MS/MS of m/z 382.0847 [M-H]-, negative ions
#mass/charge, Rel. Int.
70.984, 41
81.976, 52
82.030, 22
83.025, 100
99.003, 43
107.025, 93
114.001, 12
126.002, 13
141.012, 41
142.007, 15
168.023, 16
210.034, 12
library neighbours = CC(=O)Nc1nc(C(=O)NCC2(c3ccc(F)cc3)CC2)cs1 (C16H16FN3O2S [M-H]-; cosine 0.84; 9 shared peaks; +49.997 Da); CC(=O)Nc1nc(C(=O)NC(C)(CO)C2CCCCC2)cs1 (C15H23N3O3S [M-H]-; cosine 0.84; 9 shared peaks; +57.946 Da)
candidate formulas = C17H16F3N3O2S (+1.2 ppm), C9H20F3N5O4S2 (+2.9 ppm), C20H15F2N3OS (+4.1 ppm), C17H19F2N3OS2 (-4.7 ppm); 154 CHNOPSFCl formulas within 10 ppm
formula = C17H16F3N3O2S
precursor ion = C17H15F3N3O2S-
smiles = CC(=O)Nc1nc(C(=O)NC2CC(c3ccc(C(F)(F)F)cc3)C2)cs1
instrument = Bruker timsTOF Pro 2
collision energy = 60 eV
ccs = 199.4
